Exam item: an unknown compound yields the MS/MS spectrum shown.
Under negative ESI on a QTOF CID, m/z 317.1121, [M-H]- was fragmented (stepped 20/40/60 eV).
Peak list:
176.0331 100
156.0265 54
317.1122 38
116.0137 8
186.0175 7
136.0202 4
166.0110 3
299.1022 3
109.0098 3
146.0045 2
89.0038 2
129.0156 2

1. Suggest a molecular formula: C14H17F3N2O3
2. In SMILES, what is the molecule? CC(C)(C)C(=O)NCC(=O)Nc1cc(C(F)(F)F)ccc1O
